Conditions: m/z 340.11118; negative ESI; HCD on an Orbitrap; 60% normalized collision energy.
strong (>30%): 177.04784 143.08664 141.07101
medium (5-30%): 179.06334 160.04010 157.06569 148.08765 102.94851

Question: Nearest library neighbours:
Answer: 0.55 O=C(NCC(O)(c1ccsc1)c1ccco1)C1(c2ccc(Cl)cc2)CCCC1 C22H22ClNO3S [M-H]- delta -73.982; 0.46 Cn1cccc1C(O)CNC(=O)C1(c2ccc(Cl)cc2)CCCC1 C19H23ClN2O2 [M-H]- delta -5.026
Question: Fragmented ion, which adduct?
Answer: [M-H]-
Question: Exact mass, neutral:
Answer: 341.1183
Question: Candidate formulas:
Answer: C20H20ClNO2 (+0.6 ppm), C10H17F6N3O3 (+3.1 ppm), C16H13F2N7 (-4.7 ppm), C10H21ClFN7OS (-4.8 ppm); 34 CHNOPSFCl formulas within 5 ppm
Question: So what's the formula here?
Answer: C20H20ClNO2
Question: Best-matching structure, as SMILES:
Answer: CC(=O)c1cccc(NC(=O)C2(c3ccc(Cl)cc3)CCCC2)c1
